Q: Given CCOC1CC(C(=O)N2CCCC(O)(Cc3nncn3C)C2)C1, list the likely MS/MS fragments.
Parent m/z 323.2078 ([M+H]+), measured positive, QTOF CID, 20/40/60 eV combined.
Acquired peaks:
323.2081 999 C16H27N4O3+
197.1399 599 C9H17N4O+
179.1293 577 C9H15N4+
96.0811 346 C6H10N+
180.1102 230
98.0714 202 C4H8N3+
277.1651 141 C14H21N4O2+
84.0555 97 C3H6N3+
99.0440 68 C5H7O2+
126.0552 66 C6H8NO2+
150.1026 65 C8H12N3+
305.1967 62 C16H25N4O2+
162.1027 40 C9H12N3+
223.1189 39 C10H15N4O2+
152.1186 32 C8H14N3+
100.0759 27 C5H10NO+
181.1051 23
82.0646 23 C5H8N+
81.0334 22 C5H5O+
